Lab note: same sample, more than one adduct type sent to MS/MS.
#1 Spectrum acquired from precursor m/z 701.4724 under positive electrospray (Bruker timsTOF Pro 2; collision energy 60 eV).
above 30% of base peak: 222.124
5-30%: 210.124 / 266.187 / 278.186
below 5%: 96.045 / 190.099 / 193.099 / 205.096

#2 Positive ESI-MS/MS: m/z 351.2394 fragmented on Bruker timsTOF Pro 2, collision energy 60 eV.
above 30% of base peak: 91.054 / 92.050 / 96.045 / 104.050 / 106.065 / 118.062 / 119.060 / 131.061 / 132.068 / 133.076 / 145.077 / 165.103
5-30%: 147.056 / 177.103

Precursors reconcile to 350.2326 from 701.4724 as [2M+H]+, 350.2321 from 351.2394 as [M+H]+.
Deduce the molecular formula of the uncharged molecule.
C18H30N4O3
Main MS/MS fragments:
from the [M+H]+ precursor, 145.077 C9H9N2+; 133.076 C8H9N2+; 132.068 C8H8N2+; 119.060 C7H7N2+; 104.050 C7H6N+
Output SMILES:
CCC(=O)NCC1CC(=O)N(C(C)(C)C)C1c1cnn(CCOC)c1
Known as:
N-{[(2R,3S)-1-tert-butyl-2-[1-(2-methoxyethyl)-1H-pyrazol-4-yl]-5-oxopyrrolidin-3-yl]methyl}propanamide
